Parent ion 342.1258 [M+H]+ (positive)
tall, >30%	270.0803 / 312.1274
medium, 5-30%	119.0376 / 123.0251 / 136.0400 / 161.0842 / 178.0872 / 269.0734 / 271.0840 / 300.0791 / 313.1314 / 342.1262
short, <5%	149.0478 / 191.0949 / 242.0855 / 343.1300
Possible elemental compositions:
C18H16FN3O3 (+2.8 ppm), C14H20F4NO2P (+5.1 ppm), C23H16FNO (-9.0 ppm); 65 CHNOPSFCl formulas within 10 ppm
Which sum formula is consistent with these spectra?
C18H16FN3O3
In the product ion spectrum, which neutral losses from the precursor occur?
C3H6 (propene) to 300.0791
Substructure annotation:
amide; benzene ring; aryl fluoride
Resolved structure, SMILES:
CC(C)Oc1ccc(-c2nonc2NC(=O)c2ccc(F)cc2)cc1
Instrument:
Bruker timsTOF Pro 2
Energy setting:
20 eV
Collision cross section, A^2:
183.4
